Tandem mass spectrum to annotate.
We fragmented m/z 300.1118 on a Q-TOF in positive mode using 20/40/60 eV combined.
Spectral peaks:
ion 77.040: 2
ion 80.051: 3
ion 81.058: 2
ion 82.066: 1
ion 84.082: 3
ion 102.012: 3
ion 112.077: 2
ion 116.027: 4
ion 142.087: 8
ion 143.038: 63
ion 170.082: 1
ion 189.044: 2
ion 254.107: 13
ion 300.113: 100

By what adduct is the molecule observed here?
[M+H]+
Calculate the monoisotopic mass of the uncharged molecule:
299.1037
Parent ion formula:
C13H19ClN3O3+
Product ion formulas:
254.107 C12H17ClN3O+, 143.038 C6H8ClN2+, 142.087 C7H12NO2+
State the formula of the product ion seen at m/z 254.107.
C12H17ClN3O+
Which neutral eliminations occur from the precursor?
CH2O2 (formic acid (or H2O + CO)) to 254.107
Molecular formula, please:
C13H18ClN3O3
Anyone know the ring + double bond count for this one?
6
Substructure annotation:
carboxylic acid, amide, pyrrolidine, pyrazole, aryl chloride
Q: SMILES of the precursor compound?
Cc1nn(CC(=O)N2CCC(C)(C(=O)O)C2)c(C)c1Cl
